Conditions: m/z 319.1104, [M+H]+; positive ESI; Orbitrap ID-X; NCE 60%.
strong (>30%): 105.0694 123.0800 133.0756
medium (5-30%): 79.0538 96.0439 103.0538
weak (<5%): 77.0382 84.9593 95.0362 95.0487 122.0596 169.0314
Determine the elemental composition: C16H18N2O3S. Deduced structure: S(=O)(=O)(c1ccc(C)c(C)c1)N1CC(Oc2cccnc2)C1. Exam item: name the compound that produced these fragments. 3-{[1-(3,4-dimethylbenzenesulfonyl)azetidin-3-yl]oxy}pyridine.
